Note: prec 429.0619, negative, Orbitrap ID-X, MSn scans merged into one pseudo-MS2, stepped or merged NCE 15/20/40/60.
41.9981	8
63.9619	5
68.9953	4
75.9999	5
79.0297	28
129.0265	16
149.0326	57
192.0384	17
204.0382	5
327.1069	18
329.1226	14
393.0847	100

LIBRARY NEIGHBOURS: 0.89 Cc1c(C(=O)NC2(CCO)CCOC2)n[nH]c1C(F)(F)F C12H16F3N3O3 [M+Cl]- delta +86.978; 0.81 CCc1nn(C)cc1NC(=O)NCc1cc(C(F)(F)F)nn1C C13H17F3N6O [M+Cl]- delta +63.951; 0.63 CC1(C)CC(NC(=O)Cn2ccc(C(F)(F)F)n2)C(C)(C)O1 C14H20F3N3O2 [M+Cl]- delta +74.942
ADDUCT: [M+Cl]-
FORMULA: C14H17F3N4O4S
FRAGMENTS: 393.0847 C14H16F3N4O4S-, 329.1226 C14H16F3N4O2-, 327.1069 C14H14F3N4O2-, 149.0326 C5H4F3N2-, 129.0265 C5H3F2N2-, 79.0297 C4H3N2-, 63.9619 O2S-, 41.9981 CNO-
SMILES: CNC(=O)C1CCS(=O)(=O)C12CN(C(=O)c1n[nH]c(C(F)(F)F)c1C)C2
